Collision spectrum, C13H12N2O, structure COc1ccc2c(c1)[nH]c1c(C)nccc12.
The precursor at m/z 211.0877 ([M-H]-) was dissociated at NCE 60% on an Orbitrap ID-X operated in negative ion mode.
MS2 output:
mz_values = [168.069, 196.064, 195.056]
intensity_values = [100, 80, 25]
